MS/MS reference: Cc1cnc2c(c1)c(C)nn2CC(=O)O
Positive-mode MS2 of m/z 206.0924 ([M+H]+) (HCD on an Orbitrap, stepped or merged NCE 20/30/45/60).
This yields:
abundant (>30%): 160.0867 [C9H10N3+]
less abundant (5-30%): 206.0924 [C10H12N3O2+] / 117.0571 / 79.0539 / 132.0681 / 65.0383 / 124.0755
low abundance (<5%): 106.0649
